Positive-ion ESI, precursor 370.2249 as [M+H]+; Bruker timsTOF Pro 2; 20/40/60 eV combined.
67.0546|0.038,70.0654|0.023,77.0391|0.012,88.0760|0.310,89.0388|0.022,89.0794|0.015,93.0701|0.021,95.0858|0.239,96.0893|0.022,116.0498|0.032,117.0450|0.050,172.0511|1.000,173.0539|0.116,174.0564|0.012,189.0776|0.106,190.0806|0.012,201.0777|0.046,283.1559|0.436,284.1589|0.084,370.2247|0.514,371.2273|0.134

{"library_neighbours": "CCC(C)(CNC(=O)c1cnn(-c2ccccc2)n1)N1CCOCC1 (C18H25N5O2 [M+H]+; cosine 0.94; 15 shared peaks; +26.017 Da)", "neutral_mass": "369.2165", "candidate_formulas": "C20H27N5O2 (+3.1 ppm), C12H32ClN9S (-3.7 ppm), C17H28F5N3 (-7.4 ppm), C18H26F3N5 (+9.7 ppm); 34 CHNOPSFCl formulas within 10 ppm", "formula": "C20H27N5O2", "smiles": "N1(C2(CNC(=O)c3cnn(-c4ccccc4)n3)CCCCC2)CCOCC1"}
